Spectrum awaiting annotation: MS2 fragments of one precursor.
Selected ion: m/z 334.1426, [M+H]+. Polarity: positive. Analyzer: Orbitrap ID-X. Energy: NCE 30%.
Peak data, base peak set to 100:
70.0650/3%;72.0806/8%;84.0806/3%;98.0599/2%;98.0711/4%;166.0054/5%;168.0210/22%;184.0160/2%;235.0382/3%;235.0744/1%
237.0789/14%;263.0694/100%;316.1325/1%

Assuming [M+H]+, what neutral mass results? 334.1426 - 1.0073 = 333.1353 Da.
Mass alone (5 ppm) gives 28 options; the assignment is C16H20ClN5O, error -0.9 ppm, RDBE 9.
Taking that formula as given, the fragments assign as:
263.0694 C12H12ClN4O+, loss of pyrrolidine (C4H9N)
237.0789 C12H14ClN2O+, loss of C4H7N3
235.0382 C10H8ClN4O+, loss of C6H13N
168.0210 C8H7ClNO+, loss of C8H14N4
166.0054 C8H5ClNO+, loss of C8H16N4
98.0711 C4H8N3+, loss of C12H13ClN2O
72.0806 C4H10N+, loss of C12H11ClN4O
Which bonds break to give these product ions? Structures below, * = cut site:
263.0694 *C(=O)c1cc(Cl)ccc1NCc1ncnn1CC
237.0789 *CNc1ccc(Cl)cc1C(=O)N1CCCC1
235.0382 *C(=O)c1cc(Cl)ccc1NCc1ncnn1*
168.0210 *CNc1ccc(Cl)cc1C(*)=O
We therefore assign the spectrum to CCn1ncnc1CNc1ccc(Cl)cc1C(=O)N1CCCC1, a compound of formula C16H20ClN5O.
